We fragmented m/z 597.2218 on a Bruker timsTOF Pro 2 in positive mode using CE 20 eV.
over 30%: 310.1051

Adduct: [2M+Na]+
Formula: C16H17NO4
Fragments: 310.1051 C16H17NNaO4+
